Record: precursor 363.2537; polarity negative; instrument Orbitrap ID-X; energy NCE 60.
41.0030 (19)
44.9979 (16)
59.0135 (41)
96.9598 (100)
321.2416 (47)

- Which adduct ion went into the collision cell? [M-H]-
- What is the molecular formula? C22H36O4
- Neutral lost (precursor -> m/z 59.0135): C20H32O2
- Compound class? Prenol lipids / Diterpenoids
- Propose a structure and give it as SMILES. C=C1CCC2C(C)(COC(C)=O)CCCC2(C)C1CCC(C)CC(=O)O
- Which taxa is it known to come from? Pinus sylvestris, Grindelia glutinosa
